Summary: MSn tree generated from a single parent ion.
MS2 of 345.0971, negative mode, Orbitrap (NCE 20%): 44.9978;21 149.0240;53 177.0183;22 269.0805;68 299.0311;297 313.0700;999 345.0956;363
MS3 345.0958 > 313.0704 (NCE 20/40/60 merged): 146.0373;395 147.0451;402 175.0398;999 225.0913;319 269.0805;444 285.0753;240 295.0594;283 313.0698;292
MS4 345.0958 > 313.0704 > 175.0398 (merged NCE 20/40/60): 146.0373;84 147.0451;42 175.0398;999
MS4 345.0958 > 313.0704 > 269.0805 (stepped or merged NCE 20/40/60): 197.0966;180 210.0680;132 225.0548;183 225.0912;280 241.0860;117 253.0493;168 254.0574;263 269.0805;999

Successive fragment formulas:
C18H17O7- -(CH4O)-> C17H13O6- -(CO2)-> C16H13O4-
1. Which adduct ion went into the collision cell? [M-H]-
2. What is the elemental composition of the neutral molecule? C18H18O7
3. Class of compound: Organooxygen compounds / Ethers
4. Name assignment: 6,7-dihydroxy-5-[3-hydroxy-2-(methoxymethyl)-5-methylphenoxy]-4-methyl-3H-2-benzofuran-1-one
5. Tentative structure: COCc1c(O)cc(C)cc1Oc1c(C)c2c(c(O)c1O)C(=O)OC2
